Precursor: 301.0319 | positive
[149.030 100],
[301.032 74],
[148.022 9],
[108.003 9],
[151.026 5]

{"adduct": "[M+H]+", "formula": "C11H12N2O4S2", "fragments": "149.030 C8H7NS+; 148.022 C8H6NS+", "smiles": "Cc1nc2ccc(S(=O)(=O)N(C)CC(=O)O)cc2s1", "instrument": "Bruker timsTOF Pro 2", "collision_energy": "stepped 20/40/60 eV", "ccs": "165.5"}
